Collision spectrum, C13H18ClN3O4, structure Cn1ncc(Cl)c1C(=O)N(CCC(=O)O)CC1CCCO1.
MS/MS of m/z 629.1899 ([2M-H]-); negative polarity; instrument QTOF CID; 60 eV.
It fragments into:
87.995|7; 115.006|14; 230.093|100
Collision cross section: 240.4
